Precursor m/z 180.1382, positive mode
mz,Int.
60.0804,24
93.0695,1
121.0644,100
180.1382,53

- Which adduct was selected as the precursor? [M]+
- Formula: C11H18NO+
- Can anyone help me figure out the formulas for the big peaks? 121.0644 C8H9O+, 60.0804 C3H10N+
- Mass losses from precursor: C3H9N (trimethylamine) to 121.0644
- Which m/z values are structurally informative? 60.0804 = protonated trimethylamine
- Chemical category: Benzene and substituted derivatives
- Give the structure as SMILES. c1cc(O)ccc1CC[N+](C)(C)C
- What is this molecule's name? Candicine
- Instrument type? Orbitrap ID-X
- Energy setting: NCE 20
